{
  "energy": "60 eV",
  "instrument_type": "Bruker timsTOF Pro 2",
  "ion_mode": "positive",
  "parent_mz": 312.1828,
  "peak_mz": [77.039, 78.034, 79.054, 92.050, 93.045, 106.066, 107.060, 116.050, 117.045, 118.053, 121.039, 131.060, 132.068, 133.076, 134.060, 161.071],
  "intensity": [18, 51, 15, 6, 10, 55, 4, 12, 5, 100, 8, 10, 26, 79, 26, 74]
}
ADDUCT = [M+H]+
FRAGMENTS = 161.071 C9H9N2O+; 133.076 C8H9N2+; 118.053 C7H6N2+
FORMULA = C17H21N5O
SMILES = c1cc(C(=O)N2CCC(n3ccnc3)CC2)cnc1NC1CC1
